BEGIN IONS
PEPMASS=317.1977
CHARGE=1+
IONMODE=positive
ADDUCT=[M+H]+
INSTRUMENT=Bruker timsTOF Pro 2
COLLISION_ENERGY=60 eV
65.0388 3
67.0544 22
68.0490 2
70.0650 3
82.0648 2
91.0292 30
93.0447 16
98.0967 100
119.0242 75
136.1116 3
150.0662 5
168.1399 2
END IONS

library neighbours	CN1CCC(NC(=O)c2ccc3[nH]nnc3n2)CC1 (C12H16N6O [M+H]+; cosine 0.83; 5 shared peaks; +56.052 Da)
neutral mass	316.1899
formula	C17H24N4O2
precursor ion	C17H25N4O2+
fragments	119.0242 C6H3N2O+; 98.0967 C6H12N+; 93.0447 C5H5N2+; 91.0292 C5H3N2+; 67.0544 C5H7+
smiles	N#Cc1ccc(C(=O)N(C)C2CCCC2N2CCC(OC)C2)[nH]1
